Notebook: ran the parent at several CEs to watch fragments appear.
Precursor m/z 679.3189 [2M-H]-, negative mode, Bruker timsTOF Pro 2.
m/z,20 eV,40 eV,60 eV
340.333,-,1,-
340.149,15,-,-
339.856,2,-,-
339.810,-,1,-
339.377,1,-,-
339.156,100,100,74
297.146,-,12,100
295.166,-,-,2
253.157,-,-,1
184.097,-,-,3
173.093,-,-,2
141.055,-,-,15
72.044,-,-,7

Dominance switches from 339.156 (C16H23N2O6-) to 297.146 (C14H21N2O5-) across the collision energy range.
Question: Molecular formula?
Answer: C16H24N2O6
Question: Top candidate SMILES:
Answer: CC(=O)N(CC(=O)O)CC1CN(C(=O)C2CC3CCC2O3)CCO1
Question: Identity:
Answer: 2-{N-[(4-{7-oxabicyclo[2.2.1]heptane-2-carbonyl}morpholin-2-yl)methyl]acetamido}acetic acid
